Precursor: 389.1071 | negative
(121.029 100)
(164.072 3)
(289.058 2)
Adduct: [M-H]-
Neutral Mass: 390.1146
Formula: C20H20ClFN2O3
Rdbe: 11
Smiles: c1c(O)ccc2c1OCCN(C(=O)NCC1(c3ccc(F)cc3Cl)CC1)C2
Instrument: Bruker timsTOF Pro 2
Collision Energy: 40 eV
Ccs: 192.6
